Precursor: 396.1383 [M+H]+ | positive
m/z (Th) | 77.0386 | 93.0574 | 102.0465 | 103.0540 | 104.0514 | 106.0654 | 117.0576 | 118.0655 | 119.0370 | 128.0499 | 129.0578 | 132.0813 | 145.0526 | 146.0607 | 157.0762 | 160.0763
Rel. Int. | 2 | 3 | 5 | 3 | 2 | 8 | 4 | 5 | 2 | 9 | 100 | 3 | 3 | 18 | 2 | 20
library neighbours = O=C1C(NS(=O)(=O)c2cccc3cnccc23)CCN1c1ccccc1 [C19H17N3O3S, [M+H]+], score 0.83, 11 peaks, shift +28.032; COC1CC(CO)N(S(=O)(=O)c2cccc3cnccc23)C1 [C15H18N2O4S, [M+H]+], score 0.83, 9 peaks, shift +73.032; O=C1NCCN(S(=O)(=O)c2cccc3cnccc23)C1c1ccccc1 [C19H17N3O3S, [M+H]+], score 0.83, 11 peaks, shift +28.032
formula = C21H21N3O3S
precursor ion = C21H22N3O3S+
fragments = 160.0763 C10H10NO+, 146.0607 C9H8NO+, 129.0578 C9H7N+
smiles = CCN(C1CCN(c2ccccc2)C1=O)S(=O)(=O)c1cccc2cnccc12
instrument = Bruker timsTOF Pro 2
collision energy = 60 eV
ccs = 189.2
